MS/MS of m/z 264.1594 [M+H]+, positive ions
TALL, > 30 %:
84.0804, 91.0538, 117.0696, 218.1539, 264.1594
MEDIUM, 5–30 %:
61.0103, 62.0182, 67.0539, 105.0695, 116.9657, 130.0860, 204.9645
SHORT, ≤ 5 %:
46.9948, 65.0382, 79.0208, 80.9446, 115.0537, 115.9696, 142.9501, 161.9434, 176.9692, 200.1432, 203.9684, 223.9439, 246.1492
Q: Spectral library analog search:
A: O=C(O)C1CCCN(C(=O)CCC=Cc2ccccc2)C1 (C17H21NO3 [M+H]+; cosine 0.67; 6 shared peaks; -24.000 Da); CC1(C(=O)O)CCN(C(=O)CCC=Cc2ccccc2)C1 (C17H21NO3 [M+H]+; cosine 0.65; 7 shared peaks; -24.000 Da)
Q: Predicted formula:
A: C15H21NO3
Q: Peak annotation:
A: 218.1539 C14H20NO+; 130.0860 C6H12NO2+; 117.0696 C9H9+; 91.0538 C7H7+; 84.0804 C5H10N+
Q: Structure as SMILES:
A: O=C(O)C1(NC(CO)Cc2ccccc2)CCCC1
Q: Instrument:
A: Orbitrap ID-X
Q: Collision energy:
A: NCE 20/30/60 merged
